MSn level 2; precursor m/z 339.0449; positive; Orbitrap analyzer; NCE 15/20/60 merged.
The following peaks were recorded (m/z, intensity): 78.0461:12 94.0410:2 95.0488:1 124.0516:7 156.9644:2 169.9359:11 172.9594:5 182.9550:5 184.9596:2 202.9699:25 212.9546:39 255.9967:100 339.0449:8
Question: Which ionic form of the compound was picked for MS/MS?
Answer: [M+H]+
Question: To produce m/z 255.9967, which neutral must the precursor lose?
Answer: C3H5N3
Question: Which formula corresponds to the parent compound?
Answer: C13H15BrN4O2
Question: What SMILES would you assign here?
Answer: COc1cc(Br)cc(C(=O)NCCn2cnnc2C)c1
